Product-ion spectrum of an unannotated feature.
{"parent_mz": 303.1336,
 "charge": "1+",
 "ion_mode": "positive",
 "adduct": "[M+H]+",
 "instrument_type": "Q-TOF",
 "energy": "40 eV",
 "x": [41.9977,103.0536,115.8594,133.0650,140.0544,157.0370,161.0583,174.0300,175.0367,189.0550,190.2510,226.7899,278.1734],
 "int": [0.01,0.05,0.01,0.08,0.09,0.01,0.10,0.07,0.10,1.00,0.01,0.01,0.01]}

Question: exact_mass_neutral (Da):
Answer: 302.1267
Question: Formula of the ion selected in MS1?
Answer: C16H19N2O4+
Question: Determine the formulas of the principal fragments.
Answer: 189.0550 C11H9O3+; 175.0367 C10H7O3+; 174.0300 C10H6O3+; 161.0583 C10H9O2+; 133.0650 C9H9O+; 103.0536 C8H7+
Question: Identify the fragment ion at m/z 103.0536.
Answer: C8H7+
Question: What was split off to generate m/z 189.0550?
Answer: C5H10N2O
Question: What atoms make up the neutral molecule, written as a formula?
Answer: C16H18N2O4
Question: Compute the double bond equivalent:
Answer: 9
Question: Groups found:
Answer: amide; lactam; methoxy; benzene ring; furan
Question: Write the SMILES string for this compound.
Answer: COc1ccc2oc(C)c(C(=O)N3CCNC(=O)CC3)c2c1
